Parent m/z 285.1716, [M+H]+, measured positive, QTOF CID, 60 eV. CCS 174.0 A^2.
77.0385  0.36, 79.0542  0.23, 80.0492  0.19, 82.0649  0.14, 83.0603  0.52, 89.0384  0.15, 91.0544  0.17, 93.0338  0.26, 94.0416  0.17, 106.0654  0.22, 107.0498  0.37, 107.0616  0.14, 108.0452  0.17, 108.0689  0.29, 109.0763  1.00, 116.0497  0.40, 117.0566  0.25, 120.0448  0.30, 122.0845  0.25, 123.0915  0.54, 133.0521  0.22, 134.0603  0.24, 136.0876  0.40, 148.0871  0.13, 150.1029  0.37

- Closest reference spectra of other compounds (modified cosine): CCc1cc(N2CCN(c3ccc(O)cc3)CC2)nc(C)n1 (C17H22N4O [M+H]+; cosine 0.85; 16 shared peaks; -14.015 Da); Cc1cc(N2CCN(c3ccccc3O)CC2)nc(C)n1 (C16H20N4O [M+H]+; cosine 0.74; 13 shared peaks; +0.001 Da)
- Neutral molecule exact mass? 284.1637
- Which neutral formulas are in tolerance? C16H20N4O (+2.2 ppm), C14H25N2O2P (-3.7 ppm), C15H25ClN2O (-4.3 ppm), C11H20F4N4 (+6.7 ppm); 17 CHNOPSFCl formulas within 10 ppm
- What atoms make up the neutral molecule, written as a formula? C16H20N4O
- Structure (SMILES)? c1c(C)nc(C)nc1N1CCN(c2ccc(O)cc2)CC1
